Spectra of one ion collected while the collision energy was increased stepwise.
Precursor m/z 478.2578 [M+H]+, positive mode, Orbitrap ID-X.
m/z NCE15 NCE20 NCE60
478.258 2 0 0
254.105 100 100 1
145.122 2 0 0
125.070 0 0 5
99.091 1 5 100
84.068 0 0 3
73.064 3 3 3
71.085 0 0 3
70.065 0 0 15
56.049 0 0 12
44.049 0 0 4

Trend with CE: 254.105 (C12H17ClN3O+) dominant early, 99.091 (C5H11N2+) dominant late.
Empirical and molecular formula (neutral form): C24H36ClN5O3. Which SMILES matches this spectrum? CCC(CC)C(=O)N1CCC(NC(=O)N2CCN(CC(=O)Nc3ccccc3Cl)CC2)CC1.
